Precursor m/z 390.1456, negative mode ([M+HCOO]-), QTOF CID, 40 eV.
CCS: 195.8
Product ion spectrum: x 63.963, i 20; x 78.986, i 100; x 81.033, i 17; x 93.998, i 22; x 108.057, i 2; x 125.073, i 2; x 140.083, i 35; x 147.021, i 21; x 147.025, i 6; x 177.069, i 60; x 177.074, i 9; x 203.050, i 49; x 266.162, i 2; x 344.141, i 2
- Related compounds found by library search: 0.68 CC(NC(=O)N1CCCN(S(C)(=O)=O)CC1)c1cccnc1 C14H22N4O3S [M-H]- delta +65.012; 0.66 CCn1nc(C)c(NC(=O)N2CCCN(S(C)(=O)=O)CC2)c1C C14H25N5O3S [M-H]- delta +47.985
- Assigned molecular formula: C13H23N5O4S
- Formula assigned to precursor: C14H24N5O6S-
- Assigned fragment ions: 203.050 C7H11N2O3S-; 177.069 C6H13N2O2S-; 78.986 CH3O2S-
- What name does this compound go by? 1-(1-methanesulfonylpiperidin-4-yl)-3-[1-(2-methoxyethyl)-1H-pyrazol-4-yl]urea
- Identify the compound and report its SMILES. COCCn1cc(NC(=O)NC2CCN(S(C)(=O)=O)CC2)cn1
